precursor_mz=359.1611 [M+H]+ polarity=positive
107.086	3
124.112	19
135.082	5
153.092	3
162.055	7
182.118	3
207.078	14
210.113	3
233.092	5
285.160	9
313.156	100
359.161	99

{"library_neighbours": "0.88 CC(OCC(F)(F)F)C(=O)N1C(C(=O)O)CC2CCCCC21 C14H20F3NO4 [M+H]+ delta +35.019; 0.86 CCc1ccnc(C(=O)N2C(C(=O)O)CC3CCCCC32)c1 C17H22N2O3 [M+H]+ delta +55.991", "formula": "C19H22N2O5", "precursor_ion": "C19H23N2O5+", "smiles": "COc1cc(C#N)ccc1OCC(=O)N1C(C(=O)O)CC2CCCCC21", "name": "1-[2-(4-cyano-2-methoxyphenoxy)acetyl]-octahydro-1H-indole-2-carboxylic acid", "instrument": "Bruker timsTOF Pro 2", "collision_energy": "20 eV", "ccs": "189.0"}
